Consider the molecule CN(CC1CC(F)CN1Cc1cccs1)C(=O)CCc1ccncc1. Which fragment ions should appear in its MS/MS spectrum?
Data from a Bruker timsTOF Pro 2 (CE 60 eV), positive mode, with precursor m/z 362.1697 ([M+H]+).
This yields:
97.0110 999
99.0077 72
106.0649 49
68.9804 25
